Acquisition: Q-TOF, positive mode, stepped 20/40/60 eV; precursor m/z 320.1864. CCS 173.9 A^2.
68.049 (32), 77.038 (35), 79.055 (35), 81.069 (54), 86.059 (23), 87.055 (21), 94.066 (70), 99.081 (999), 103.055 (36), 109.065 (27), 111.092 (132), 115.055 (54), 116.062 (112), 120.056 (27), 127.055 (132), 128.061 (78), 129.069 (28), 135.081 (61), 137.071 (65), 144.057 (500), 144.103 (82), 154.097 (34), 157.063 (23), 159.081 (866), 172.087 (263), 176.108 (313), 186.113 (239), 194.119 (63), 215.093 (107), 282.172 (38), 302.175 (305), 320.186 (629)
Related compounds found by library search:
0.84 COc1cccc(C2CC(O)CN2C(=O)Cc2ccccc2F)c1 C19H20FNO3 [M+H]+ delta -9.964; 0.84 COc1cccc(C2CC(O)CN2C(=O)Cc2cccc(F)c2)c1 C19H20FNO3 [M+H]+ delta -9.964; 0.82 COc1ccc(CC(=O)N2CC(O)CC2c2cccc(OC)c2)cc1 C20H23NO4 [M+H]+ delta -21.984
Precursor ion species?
[M+H]+
Neutral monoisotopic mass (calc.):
319.1784
Anyone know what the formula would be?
C18H25NO4
If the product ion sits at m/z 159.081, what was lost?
C7H15NO3
What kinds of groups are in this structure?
amide; alcohol; methoxy; benzene ring; pyrrolidine
Structure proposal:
c1ccc(C2CC(O)CN2C(=O)C2OC(C)CC2C)cc1OC
